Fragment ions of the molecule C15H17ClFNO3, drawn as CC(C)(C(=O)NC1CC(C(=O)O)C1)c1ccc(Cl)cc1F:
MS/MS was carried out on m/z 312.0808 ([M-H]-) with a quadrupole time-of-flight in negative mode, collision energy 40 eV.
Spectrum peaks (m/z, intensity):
167.027:8[C9H8ClO-] 179.014:33 194.038:100[C10H9ClNO-]
